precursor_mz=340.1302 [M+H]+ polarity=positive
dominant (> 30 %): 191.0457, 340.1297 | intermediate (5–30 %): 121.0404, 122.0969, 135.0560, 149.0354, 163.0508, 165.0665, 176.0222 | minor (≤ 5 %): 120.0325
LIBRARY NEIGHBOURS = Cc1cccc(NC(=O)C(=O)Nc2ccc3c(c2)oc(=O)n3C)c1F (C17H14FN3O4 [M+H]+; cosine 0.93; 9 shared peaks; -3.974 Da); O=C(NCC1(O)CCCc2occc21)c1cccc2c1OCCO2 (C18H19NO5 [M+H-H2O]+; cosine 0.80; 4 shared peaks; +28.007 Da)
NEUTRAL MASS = 339.1219
CANDIDATE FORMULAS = C14H24F2NO2PS (-1.2 ppm), C18H17N3O4 (+3.0 ppm), C16H14FN7O (-4.3 ppm); 61 CHNOPSFCl formulas within 10 ppm
FORMULA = C18H17N3O4
FRAGMENTS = 191.0457 C9H7N2O3+; 165.0665 C8H9N2O2+; 121.0404 C6H5N2O+
SMILES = CCc1ccccc1NC(=O)C(=O)Nc1ccc2c(c1)oc(=O)n2C
INSTRUMENT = Bruker timsTOF Pro 2
COLLISION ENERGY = 20/40/60 eV combined
CCS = 192.6
